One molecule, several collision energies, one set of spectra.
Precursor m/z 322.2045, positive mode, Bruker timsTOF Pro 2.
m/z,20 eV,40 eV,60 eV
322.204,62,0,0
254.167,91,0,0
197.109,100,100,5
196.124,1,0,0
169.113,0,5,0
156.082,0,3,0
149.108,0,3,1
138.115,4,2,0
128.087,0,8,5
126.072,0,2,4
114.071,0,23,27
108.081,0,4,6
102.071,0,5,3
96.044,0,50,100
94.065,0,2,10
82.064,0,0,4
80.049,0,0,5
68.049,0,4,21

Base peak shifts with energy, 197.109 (C10H14FN2O+) first, then 96.044 (C5H6NO+) at the top of the ramp.
Precursor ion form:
[M+H]+
Interpreted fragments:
254.167 C13H21FN3O+, 197.109 C10H14FN2O+, 114.071 C6H9FN+, 96.044 C5H6NO+, 68.049 C4H6N+
So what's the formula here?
C16H24FN5O
Assigned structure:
Cc1cc(CN2CC(F)CC2CN(C)CCn2ccnc2)on1
